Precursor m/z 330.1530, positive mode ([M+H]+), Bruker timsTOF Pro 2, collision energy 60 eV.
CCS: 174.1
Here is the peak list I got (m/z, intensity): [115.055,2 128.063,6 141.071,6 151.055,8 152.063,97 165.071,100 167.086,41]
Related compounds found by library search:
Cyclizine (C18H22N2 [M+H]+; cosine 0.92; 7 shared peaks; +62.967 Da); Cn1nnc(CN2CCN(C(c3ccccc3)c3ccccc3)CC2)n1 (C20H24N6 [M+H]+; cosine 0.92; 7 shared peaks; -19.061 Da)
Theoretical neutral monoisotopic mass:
329.1449
Possible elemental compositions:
C16H24FNO3S (-1.1 ppm), C19H23NO2S (+2.4 ppm), C9H24FN7OS2 (-3.2 ppm); 44 CHNOPSFCl formulas within 10 ppm
State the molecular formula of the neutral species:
C19H23NO2S
Can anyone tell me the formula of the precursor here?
C19H24NO2S+
Annotation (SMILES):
CS(=O)(=O)C1CCCN(C(c2ccccc2)c2ccccc2)C1
